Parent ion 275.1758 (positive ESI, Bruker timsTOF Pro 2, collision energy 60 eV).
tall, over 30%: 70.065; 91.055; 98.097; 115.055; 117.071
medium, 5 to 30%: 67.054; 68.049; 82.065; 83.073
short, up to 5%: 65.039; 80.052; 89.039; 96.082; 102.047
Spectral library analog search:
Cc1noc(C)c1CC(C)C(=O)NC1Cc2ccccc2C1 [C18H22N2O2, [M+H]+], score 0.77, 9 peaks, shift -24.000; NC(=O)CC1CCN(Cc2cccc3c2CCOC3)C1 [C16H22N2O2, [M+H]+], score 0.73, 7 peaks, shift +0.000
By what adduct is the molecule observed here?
[M+H]+
Deduce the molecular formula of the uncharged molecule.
C16H22N2O2
Indicative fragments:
91.055 = benzyl/tropylium
Canonical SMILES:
C1CC(O)(CN(C)C(=O)NC2Cc3ccccc3C2)C1
